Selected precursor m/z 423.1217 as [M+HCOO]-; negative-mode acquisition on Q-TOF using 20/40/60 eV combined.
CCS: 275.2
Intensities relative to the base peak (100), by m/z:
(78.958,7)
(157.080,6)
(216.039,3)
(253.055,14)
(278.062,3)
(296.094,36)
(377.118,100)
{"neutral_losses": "CH2O2 (formic acid from the adduct) to 377.118", "formula": "C21H19ClN4O", "smiles": "C#CCNC(=O)N(C)Cc1cn(-c2ccccc2)nc1-c1ccc(Cl)cc1"}
